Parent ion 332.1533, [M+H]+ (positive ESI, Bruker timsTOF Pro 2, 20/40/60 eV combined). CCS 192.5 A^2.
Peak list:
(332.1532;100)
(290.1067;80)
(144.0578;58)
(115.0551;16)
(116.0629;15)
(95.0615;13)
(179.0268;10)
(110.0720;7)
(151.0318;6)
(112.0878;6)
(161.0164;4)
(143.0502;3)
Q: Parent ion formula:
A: C18H23ClN3O+
Q: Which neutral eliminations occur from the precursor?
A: C3H6 (propene) to 290.1067
Q: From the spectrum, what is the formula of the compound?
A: C18H22ClN3O
Q: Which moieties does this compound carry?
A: amide, benzene ring, pyrazole, aryl chloride
Q: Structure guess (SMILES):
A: Cc1nn(C(C)C)c(C)c1NC(=O)C1CC1c1cccc(Cl)c1
Q: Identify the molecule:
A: 2-(3-chlorophenyl)-N-[3,5-dimethyl-1-(propan-2-yl)-1H-pyrazol-4-yl]cyclopropane-1-carboxamide
